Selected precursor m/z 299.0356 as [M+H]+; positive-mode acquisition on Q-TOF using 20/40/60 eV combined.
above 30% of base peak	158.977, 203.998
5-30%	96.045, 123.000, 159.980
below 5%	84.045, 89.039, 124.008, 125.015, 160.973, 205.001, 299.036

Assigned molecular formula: C13H12Cl2N2O2
Product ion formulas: 203.998 C8H8Cl2NO+; 158.977 C7H5Cl2+; 96.045 C5H6NO+
Deduced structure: Cc1oncc1CNC(=O)Cc1c(Cl)cccc1Cl
